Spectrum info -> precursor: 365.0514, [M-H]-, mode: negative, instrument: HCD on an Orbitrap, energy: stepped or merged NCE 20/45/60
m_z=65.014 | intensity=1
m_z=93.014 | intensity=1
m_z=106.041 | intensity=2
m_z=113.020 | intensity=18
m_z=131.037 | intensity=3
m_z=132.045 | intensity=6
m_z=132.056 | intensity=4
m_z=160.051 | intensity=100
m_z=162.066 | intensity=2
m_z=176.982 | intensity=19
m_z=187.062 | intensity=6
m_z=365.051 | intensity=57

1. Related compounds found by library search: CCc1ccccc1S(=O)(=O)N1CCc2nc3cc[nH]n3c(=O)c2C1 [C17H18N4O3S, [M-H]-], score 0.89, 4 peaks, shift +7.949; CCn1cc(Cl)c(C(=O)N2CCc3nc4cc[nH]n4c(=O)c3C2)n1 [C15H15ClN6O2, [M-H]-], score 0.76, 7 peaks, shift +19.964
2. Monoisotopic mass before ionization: 366.0598
3. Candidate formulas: C17H18O5S2 (-2.4 ppm), C10H15N4O9P (+2.8 ppm), C15H12F2N4O3S (-3.1 ppm); 81 CHNOPSFCl formulas within 5 ppm
4. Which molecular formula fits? C15H12F2N4O3S
5. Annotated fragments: 187.062 C9H7N4O-; 160.051 C8H6N3O-; 132.056 C7H6N3-; 113.020 C6H3F2-
6. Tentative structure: O=c1c2c(nc3cc[nH]n13)CCN(S(=O)(=O)c1cc(F)cc(F)c1)C2
7. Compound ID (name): 7-[(3,5-difluorophenyl)sulfonyl]-5,6,7,8-tetrahydropyrazolo[1,5-a]pyrido[4,3-d]pyrimidin-9(1H)-one
